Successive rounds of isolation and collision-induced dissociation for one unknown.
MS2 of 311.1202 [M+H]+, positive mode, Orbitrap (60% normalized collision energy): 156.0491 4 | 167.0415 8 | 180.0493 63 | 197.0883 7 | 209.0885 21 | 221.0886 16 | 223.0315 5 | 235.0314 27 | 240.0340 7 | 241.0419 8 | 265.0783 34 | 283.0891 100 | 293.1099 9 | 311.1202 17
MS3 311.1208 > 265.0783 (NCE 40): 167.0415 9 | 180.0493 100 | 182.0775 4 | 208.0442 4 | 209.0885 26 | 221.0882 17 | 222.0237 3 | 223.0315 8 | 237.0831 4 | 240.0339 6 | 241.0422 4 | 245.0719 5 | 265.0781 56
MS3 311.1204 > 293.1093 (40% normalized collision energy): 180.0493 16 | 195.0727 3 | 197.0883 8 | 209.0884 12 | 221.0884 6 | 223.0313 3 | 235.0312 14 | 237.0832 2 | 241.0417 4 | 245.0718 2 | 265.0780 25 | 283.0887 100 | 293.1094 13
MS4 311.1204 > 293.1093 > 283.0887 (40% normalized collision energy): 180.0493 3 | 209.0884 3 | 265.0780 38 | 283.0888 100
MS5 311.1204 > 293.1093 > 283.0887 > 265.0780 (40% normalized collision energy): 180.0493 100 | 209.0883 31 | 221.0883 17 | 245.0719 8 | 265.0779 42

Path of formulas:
C15H17F2N2O3+ -(C2H6O)-> C13H11F2N2O2+
C15H17F2N2O3+ -(H2O)-> C15H15F2N2O2+
Question: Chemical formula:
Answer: C15H16F2N2O3
Question: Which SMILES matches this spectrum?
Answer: CCCNc1c(F)cc2c(=O)c(C(=O)O)cn(CC)c2c1F
